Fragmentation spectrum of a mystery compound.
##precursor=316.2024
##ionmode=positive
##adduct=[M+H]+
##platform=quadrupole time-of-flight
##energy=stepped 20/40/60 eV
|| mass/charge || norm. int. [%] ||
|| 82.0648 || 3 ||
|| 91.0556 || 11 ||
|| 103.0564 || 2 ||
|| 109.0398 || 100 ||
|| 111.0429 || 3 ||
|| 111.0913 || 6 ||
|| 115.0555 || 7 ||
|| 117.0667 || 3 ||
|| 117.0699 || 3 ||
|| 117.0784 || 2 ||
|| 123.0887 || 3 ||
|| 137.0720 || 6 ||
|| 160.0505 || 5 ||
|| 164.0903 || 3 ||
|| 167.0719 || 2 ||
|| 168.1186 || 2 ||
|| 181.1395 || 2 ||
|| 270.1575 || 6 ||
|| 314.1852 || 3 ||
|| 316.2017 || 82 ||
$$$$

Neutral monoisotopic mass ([M+H]+): 316.2024 - 1.0073 = 315.1951 Da
Tolerance 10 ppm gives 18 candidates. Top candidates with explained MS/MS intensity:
C18H25N3O2 +1.4 ppm, 93%
C15H26FN3O3 -2.2 ppm, 89%
C11H22FN9O +6.3 ppm, 92%
C14H21N9 +9.9 ppm, 87%
Tie-break: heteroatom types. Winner C18H25N3O2 (+1.4 ppm, RDBE 8); runner-up C11H22FN9O needs more element kinds.
Peak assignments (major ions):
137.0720 C7H9N2O+, loss of C11H17NO
111.0913 C6H11N2+, loss of C12H15NO2
91.0556 C7H7+, loss of C11H19N3O2
82.0648 C5H8N+, loss of C13H18N2O2
The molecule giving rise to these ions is COCC1CCCCN(CCC(=O)Nc2ccccc2C#N)C1 (C18H25N3O2).
